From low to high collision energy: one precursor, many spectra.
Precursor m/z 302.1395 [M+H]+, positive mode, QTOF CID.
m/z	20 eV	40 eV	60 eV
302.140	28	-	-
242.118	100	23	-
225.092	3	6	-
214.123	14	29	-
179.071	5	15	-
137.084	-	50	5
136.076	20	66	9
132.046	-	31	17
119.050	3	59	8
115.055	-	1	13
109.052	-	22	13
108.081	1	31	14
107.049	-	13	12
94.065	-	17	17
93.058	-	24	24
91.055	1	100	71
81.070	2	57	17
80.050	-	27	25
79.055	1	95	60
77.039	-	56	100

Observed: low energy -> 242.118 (C15H16NO2+) base peak; high energy -> 77.039 (C6H5+) base peak.
Dominant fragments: 242.118 C15H16NO2+; 214.123 C14H16NO+; 179.071 C10H11O3+; 137.084 C8H11NO+; 136.076 C8H10NO+; 132.046 C8H6NO+; 119.050 C8H7O+; 115.055 C9H7+. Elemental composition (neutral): C17H19NO4. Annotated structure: C1CCCc2c(COc3ccc(CC(=O)OC)cc3)noc21. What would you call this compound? methyl 2-{4-[(4,5,6,7-tetrahydro-1,2-benzoxazol-3-yl)methoxy]phenyl}acetate.
